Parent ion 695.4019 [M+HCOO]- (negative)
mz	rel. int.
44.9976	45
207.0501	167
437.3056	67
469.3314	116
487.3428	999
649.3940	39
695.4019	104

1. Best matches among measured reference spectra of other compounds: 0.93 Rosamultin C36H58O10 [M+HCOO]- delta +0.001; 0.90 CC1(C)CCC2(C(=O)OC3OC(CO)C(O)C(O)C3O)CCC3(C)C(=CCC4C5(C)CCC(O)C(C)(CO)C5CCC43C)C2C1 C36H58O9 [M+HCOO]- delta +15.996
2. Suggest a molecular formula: C36H58O10
3. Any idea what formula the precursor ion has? C37H59O12-
4. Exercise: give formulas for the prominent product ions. 487.3428 C30H47O5-, 469.3314 C30H45O4-, 207.0501 C7H11O7-
5. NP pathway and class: Terpenoids; Triterpenoids; Ursane and Taraxastane triterpenoids
6. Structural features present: ester, alcohol, glycoside
7. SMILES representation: CC1CCC2(C(=O)OC3OC(CO)C(O)C(O)C3O)CCC3(C)C(=CCC4C5(C)CCC(O)C(C)(CO)C5CCC43C)C2C1(C)O
8. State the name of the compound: Pedunculoside
9. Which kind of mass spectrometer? Orbitrap ID-X
10. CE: stepped or merged NCE 20/30/60
